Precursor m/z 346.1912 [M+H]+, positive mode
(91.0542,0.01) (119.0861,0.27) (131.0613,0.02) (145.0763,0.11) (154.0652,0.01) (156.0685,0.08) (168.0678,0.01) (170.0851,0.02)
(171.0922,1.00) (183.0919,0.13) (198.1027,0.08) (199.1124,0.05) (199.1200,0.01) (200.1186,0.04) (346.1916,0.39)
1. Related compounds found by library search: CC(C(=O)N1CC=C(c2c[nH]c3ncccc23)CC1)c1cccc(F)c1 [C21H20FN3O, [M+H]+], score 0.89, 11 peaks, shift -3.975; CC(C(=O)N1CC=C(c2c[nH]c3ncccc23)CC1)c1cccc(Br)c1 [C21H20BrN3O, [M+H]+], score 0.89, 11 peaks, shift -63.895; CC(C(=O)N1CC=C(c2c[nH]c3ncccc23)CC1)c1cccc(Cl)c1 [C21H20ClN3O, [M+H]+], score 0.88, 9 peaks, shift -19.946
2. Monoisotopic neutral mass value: 345.1841
3. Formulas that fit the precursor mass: C22H23N3O (-0.5 ppm), C14H27N5O3S (+1.3 ppm), C11H28FN5O4S (-2.0 ppm), C14H27F4N3S (-6.5 ppm), C12H26F3N5OS (+8.4 ppm); 36 CHNOPSFCl formulas within 10 ppm
4. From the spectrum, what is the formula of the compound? C22H23N3O
5. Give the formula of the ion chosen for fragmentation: C22H24N3O+
6. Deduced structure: Cc1cccc(C(C)C(=O)N2CC=C(c3c[nH]c4ncccc34)CC2)c1
7. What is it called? 2-(3-methylphenyl)-1-(4-{1H-pyrrolo[2,3-b]pyridin-3-yl}-1,2,3,6-tetrahydropyridin-1-yl)propan-1-one
8. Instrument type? Bruker timsTOF Pro 2
9. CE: 40 eV
10. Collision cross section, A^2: 188.9
